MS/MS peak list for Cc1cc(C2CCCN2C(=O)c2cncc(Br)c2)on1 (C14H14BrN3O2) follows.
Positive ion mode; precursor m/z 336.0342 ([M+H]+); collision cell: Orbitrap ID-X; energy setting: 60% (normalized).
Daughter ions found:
|Ion m/z|I|label|
|---:|---:|---:|
|173.9552|100||
|183.9395|91|C6H3BrNO+|
|155.9444|67|C5H3BrN+|
|67.0543|8||
|108.0809|8|C7H10N+|
|185.9552|5|C6H5BrNO+|
|156.9522|5|C5H4BrN+|
|157.9601|5|C5H5BrN+|
|76.0182|5|C5H2N+|
|93.0574|4|C6H7N+|
|136.0759|4|C8H10NO+|
|70.0652|3|C4H8N+|
|95.0493|3|C6H7O+|
|94.0652|2|C6H8N+|
|91.0543|2||
